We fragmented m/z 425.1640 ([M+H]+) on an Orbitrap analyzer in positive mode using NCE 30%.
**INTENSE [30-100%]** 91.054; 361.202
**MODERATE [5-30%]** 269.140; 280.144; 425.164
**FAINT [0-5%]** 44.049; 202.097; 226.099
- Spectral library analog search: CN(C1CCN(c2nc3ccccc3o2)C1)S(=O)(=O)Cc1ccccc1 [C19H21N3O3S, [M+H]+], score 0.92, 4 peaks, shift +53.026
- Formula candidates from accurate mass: C22H24N4O3S (-0.4 ppm), C18H28F3N2O2PS (+1.4 ppm), C16H26ClF5N2O3 (+3.6 ppm), C21H29ClN2O3S (-4.8 ppm); 93 CHNOPSFCl formulas within 5 ppm
- What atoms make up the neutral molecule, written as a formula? C22H24N4O3S
- Formula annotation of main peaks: 269.140 C15H17N4O+, 91.054 C7H7+, 44.049 C2H6N+
- Please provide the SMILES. N#Cc1cc2c(nc1N1CC3CN(S(=O)(=O)Cc4ccccc4)CC3C1)CCOC2
